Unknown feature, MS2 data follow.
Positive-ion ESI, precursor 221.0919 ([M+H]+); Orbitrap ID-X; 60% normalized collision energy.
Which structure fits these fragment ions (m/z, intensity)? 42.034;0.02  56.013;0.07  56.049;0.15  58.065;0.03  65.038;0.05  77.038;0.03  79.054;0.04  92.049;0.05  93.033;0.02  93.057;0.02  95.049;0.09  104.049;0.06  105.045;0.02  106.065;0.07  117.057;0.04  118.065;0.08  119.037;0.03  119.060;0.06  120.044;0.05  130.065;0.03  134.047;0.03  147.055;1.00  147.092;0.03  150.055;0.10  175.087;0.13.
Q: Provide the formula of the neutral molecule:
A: C11H12N2O3
Q: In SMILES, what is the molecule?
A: O=C(O)c1cccc(N2CCCNC2=O)c1
